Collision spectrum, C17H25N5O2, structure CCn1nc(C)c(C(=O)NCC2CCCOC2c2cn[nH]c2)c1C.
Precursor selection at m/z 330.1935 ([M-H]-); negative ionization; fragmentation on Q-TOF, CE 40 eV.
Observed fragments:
# Mass	RA	ion
166.0985	5	C8H12N3O-
151.0876	100	C8H11N2O-
133.0760	8	C8H9N2-
106.0541	20	C6H6N2-
CCS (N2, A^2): 182.6
